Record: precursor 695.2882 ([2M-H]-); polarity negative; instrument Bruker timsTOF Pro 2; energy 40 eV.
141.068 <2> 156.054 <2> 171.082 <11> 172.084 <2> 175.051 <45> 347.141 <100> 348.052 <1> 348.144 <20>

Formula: C21H20N2O3
Fragments: 347.141 C21H19N2O3-, 175.051 C9H7N2O2-, 171.082 C12H11O-
Smiles: COc1ccc2cccc(CC(=O)Nc3ccc(C(N)=O)c(C)c3)c2c1
Name: 4-[2-(7-methoxynaphthalen-1-yl)acetamido]-2-methylbenzamide
